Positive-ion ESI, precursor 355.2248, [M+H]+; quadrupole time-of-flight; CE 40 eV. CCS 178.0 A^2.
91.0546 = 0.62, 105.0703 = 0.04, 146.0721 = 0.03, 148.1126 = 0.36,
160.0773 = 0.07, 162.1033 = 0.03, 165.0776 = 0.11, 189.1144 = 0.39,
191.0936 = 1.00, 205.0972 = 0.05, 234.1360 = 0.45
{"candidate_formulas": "C11H28ClFN10 (+1.2 ppm), C16H27FN6O2 (-1.2 ppm), C19H26N6O (+2.0 ppm), C17H36FO2PS (+5.0 ppm), C14H26F4N6 (+5.7 ppm); 34 CHNOPSFCl formulas within 10 ppm", "formula": "C19H26N6O", "fragments": "234.1360 C11H16N5O+, 191.0936 C9H11N4O+, 189.1144 C10H13N4+, 148.1126 C10H14N+, 91.0546 C7H7+", "diagnostic_ions": "91.0546 = benzyl/tropylium", "smiles": "n1c(C(N)=O)cncc1N1CCN(CCN(C)Cc2ccccc2)CC1"}
